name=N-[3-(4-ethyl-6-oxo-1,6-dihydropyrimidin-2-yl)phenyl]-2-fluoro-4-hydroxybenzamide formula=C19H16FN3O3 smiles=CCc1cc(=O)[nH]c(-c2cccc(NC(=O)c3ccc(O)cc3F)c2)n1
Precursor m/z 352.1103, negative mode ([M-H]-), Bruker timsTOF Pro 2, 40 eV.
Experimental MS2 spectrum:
91.019,0.08 "C6H3O-"|111.026,0.86 "C6H4FO-"|197.071,0.02 "C12H9N2O-"|199.075,0.06|214.099,1.00 "C12H12N3O-"|225.055,0.06|235.052,0.13|240.078,0.62 "C13H10N3O2-"|332.104,0.02 "C19H14N3O3-"
